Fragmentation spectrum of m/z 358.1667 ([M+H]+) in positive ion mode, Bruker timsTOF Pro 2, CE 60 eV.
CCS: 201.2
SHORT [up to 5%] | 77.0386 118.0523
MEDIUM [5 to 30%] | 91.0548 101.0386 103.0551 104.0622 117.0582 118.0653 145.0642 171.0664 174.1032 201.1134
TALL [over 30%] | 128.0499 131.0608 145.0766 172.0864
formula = C21H19N5O
groups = amide; benzene ring; pyridine
smiles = CC(c1ccc(-n2cncn2)cc1)N(C)C(=O)c1ccc2ccccc2n1
